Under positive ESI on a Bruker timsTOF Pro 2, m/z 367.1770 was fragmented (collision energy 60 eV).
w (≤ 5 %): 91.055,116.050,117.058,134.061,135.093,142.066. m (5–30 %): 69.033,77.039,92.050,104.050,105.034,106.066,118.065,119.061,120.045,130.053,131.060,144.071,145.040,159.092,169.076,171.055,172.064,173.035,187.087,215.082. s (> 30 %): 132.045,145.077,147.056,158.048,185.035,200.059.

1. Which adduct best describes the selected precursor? [M+H]+
2. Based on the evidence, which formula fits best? C20H22N4O3
3. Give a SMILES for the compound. CNC(=O)c1ccccc1NCC(=O)N1c2ccccc2NC(=O)CC1C
4. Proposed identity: N-methyl-2-{[2-(2-methyl-4-oxo-2,3,4,5-tetrahydro-1H-1,5-benzodiazepin-1-yl)-2-oxoethyl]amino}benzamide
